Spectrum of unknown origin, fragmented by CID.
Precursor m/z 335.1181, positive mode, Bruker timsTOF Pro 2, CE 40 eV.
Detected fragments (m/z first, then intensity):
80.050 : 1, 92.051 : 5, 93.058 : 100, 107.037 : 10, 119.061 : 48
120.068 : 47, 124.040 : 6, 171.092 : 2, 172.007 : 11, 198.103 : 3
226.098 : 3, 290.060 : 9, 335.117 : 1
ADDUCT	[M+H]+
FORMULA	C15H18N4O3S
NAME	N,N,1-trimethyl-4-{1H,2H,3H-pyrrolo[2,3-c]pyridine-1-sulfonyl}-1H-pyrrole-2-carboxamide
SMILES	CN(C)C(=O)c1cc(S(=O)(=O)N2CCc3ccncc32)cn1C
